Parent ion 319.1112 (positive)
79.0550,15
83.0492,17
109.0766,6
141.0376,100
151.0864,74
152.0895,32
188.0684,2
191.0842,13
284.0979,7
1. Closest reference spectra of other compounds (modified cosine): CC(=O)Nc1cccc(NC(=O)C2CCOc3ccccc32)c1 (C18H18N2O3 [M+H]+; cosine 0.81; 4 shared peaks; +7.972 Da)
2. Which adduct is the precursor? [M+H]+
3. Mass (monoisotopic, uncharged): 318.1038
4. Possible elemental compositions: C16H18N2O3S (+0.3 ppm), C15H20ClFO4 (+1.6 ppm), C17H19O4P (+5.7 ppm), C16H21ClF2S (+5.9 ppm), C10H20F2N2O5S (-6.8 ppm); 65 CHNOPSFCl formulas within 10 ppm
5. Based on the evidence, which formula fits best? C16H18N2O3S
6. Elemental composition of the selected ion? C16H19N2O3S+
7. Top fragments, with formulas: 151.0864 C8H11N2O+; 141.0376 C7H9OS+; 109.0766 C6H9N2+; 83.0492 C5H7O+; 79.0550 C6H7+
8. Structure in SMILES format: CC(=O)Nc1cccc(NC(=O)C(C)Sc2ccoc2C)c1
9. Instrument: Bruker timsTOF Pro 2
10. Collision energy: 20 eV
11. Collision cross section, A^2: 169.5
